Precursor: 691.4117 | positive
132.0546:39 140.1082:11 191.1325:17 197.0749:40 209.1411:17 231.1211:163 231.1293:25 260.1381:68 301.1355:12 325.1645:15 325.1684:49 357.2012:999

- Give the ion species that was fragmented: [2M+Na]+
- What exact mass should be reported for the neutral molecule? 334.2117
- Write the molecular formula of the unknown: C16H26N6O2
- Annotate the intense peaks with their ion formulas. 357.2012 C16H26N6NaO2+, 260.1381 C12H19N3NaO2+, 231.1211 C10H16N4NaO+, 132.0546 C7H6N3+
- Substructures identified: alcohol, tertiary amine, piperidine
- Enter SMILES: Cn1cnnc1CC1(O)CCCN(Cc2nc(C(C)(C)C)no2)C1
- Instrument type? Bruker timsTOF Pro 2
- Which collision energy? stepped 20/40/60 eV
- CCS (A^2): 253.5
